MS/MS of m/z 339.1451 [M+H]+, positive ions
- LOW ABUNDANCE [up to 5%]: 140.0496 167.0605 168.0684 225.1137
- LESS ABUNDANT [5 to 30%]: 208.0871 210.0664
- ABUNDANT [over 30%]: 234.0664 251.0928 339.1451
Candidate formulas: C18H18N4O3 (-0.2 ppm), C10H20ClFN8O2 (-1.0 ppm), C15H27FO3S2 (-2.2 ppm), C15H25ClF2N2S (-5.0 ppm); 27 CHNOPSFCl formulas within 5 ppm. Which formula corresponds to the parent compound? C18H18N4O3. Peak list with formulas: 251.0928 C14H11N4O+, 234.0664 C14H8N3O+, 208.0871 C13H10N3+. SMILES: Cc1nn(-c2ccccc2)c2ncc(NC(=O)C3(O)CCOC3)cc12. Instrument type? Orbitrap ID-X. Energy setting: merged NCE 15/20/60.
